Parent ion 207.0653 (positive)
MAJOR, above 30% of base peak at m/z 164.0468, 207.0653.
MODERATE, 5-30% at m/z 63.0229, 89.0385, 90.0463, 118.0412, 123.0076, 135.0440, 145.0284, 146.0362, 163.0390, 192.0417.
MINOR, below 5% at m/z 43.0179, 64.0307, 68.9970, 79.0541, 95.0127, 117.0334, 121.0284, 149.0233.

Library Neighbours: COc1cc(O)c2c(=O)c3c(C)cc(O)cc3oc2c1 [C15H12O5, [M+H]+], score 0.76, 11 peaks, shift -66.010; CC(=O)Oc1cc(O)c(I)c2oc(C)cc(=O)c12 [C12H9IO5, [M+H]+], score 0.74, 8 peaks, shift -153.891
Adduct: [M+H]+
Neutral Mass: 206.0579
Candidate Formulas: C11H10O4 (+0.6 ppm), C9H12F2OS (+1.6 ppm), C6H11ClN4O2 (+4.7 ppm), C8H11FO5 (-5.0 ppm)
Formula: C11H10O4
Fragments: 164.0468 C9H8O3+, 163.0390 C9H7O3+, 146.0362 C9H6O2+, 145.0284 C9H5O2+, 135.0440 C8H7O2+
Rdbe: 7
Class: Benzopyrans
Np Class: Polyketides; Chromanes; Chromones
Smiles: COc1cc(O)c2c(=O)cc(C)oc2c1
Name: Eugenin
Instrument: Orbitrap ID-X, MSn scans merged into one pseudo-MS2
Collision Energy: stepped or merged NCE 20/40/60
